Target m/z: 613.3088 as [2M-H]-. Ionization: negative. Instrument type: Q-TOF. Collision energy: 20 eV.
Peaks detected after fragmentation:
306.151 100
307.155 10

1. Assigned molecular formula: C17H22FNO3
2. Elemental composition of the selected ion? C34H43F2N2O6-
3. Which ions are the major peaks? 306.151 C17H21FNO3-
